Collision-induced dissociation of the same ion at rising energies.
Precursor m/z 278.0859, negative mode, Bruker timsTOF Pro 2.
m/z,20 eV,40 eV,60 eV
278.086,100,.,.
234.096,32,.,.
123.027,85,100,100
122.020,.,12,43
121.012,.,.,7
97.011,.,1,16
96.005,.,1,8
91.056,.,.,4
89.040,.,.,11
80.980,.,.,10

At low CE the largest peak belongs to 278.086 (C14H16NO3S-); by high CE, 123.027 (C7H7S-) is largest.
Adduct: [M-H]-
Formula: C14H17NO3S
Name: 1-(3-cyclopropylthiophene-2-carbonyl)-3-methylpyrrolidine-3-carboxylic acid
Smiles: CC1(C(=O)O)CCN(C(=O)c2sccc2C2CC2)C1
